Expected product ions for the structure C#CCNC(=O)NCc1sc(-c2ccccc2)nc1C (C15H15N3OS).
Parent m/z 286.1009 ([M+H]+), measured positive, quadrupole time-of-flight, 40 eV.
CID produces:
+++ over 30%:
231.059 [C12H11N2OS+]	189.061 [C11H11NS+]
++ 5 to 30%:
188.054 [C11H10NS+]	176.053 [C10H10NS+]
+ up to 5%:
121.011	104.049	85.011
Collision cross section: 170.2
